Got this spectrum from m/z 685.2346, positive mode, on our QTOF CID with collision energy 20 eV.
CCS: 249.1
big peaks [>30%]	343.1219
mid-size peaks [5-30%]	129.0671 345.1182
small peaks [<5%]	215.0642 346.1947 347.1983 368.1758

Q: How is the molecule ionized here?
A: [2M+H]+
Q: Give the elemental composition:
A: C19H19ClN2O2
Q: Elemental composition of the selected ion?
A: C38H39Cl2N4O4+
Q: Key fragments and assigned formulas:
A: 129.0671 C5H9N2O2+
Q: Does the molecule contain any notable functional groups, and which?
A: amide; lactam; benzene ring; aryl chloride
Q: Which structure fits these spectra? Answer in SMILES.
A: O=C1CCC(C(=O)NC(Cc2ccc(Cl)cc2)c2ccccc2)N1
